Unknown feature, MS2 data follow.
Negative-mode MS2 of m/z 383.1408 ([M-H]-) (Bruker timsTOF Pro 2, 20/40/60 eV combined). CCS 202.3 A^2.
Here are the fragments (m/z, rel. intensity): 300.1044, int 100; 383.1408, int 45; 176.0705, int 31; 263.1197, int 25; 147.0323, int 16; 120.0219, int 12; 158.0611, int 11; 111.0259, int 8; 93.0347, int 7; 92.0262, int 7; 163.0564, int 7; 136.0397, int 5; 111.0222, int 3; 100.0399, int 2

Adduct [M-H]- -> M = 383.1408 + 1.0073 = 384.1481 Da
A 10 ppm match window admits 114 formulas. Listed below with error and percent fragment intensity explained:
C17H20N8OS 0.0 ppm, 100%
C21H21FN2O4 -1.2 ppm, 100%
C24H20N2O3 +1.8 ppm, 100%
C14H18F2N8O3 +2.8 ppm, 100%
Candidates C21H21FN2O4 and C24H20N2O3 share identical fragment coverage; final call C21H21FN2O4 (-1.2 ppm, RDBE 12).
Identify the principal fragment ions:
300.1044 C17H15FNO3-, loss of C4H5NO
263.1197 C14H16FN2O2-, loss of C7H4O2
176.0705 C10H10NO2-, loss of C11H10FNO2
147.0323 C8H5NO2-, loss of C13H15FNO2
120.0219 C7H4O2-, loss of C14H16FN2O2
Fragments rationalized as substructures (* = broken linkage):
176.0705 *CN1C(=O)CCOc2ccccc21
The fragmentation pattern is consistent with O=C(CN1C(=O)CCOc2ccccc21)NC1CCCOc2ccc(F)cc21, formula C21H21FN2O4.
